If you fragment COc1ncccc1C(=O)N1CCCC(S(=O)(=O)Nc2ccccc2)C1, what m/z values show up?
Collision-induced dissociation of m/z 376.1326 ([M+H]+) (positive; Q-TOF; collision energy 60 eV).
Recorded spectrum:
mz 136.040 intens 100 (C7H6NO2+)
mz 78.034 intens 63 (C5H4N+)
mz 80.049 intens 23 (C5H6N+)
mz 108.045 intens 20 (C6H6NO+)
mz 189.103 intens 19 (C11H13N2O+)
mz 106.029 intens 15 (C6H4NO+)
mz 122.024 intens 12 (C6H4NO2+)
mz 84.081 intens 8 (C5H10N+)
mz 105.057 intens 6
mz 122.060 intens 5
mz 123.068 intens 4
mz 93.057 intens 4
mz 94.029 intens 3 (C5H4NO+)
mz 120.044 intens 2 (C7H6NO+)
mz 219.113 intens 2 (C12H15N2O2+)
mz 147.055 intens 2 (C8H7N2O+)
Collision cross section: 183.4
